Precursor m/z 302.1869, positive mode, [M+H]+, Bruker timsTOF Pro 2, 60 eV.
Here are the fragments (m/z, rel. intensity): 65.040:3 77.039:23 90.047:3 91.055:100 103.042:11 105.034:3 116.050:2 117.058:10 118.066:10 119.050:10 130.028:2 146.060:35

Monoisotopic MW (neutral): 301.1790. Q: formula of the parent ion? C17H24N3O2+. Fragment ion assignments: 146.060 C9H8NO+; 119.050 C8H7O+; 118.066 C8H8N+; 117.058 C8H7N+; 103.042 C7H5N+; 91.055 C7H7+; 77.039 C6H5+; 65.040 C5H5+. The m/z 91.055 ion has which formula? C7H7+. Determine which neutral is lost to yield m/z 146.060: C8H16N2O. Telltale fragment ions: 91.055 = benzyl/tropylium; 77.039 = phenyl. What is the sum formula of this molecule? C17H23N3O2. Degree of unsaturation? 8. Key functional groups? methoxy; secondary amine; tertiary amine; nitrile; benzene ring; morpholine. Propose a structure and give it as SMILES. COc1ccc(CNCC2CN(C3CC3)CCO2)cc1C#N. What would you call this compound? 5-({[(4-cyclopropylmorpholin-2-yl)methyl]amino}methyl)-2-methoxybenzonitrile.
